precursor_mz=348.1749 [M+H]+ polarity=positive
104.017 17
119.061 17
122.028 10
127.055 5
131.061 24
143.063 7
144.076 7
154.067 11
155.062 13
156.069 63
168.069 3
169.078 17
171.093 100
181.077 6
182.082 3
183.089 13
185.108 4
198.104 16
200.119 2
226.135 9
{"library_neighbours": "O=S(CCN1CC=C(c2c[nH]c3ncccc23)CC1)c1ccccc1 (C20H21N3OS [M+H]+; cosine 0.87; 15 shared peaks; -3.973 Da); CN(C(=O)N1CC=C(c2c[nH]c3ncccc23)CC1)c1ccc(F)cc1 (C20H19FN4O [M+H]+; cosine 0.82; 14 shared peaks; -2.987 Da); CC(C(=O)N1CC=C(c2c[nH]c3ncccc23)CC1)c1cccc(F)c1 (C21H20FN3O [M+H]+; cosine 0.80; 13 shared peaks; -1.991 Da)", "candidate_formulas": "C10H27ClFN7OS (+1.7 ppm), C18H25N3O2S (+2.5 ppm), C15H24ClF2N5 (-3.5 ppm), C20H23F2NO2 (-5.9 ppm), C11H25F3N5O2P (-6.3 ppm); 50 CHNOPSFCl formulas within 10 ppm", "formula": "C18H25N3O2S", "fragments": "198.104 C12H12N3+; 171.093 C11H11N2+; 169.078 C11H9N2+; 156.069 C10H8N2+; 154.067 C11H8N+; 122.028 C3H8NO2S+; 119.061 C7H7N2+; 104.017 C3H6NOS+", "smiles": "CC(C)(C)S(=O)(=O)CCN1CC=C(c2c[nH]c3ncccc23)CC1", "name": "1-[2-(2-methylpropane-2-sulfonyl)ethyl]-4-{1H-pyrrolo[2,3-b]pyridin-3-yl}-1,2,3,6-tetrahydropyridine", "instrument": "Bruker timsTOF Pro 2", "collision_energy": "60 eV", "ccs": "188.5"}
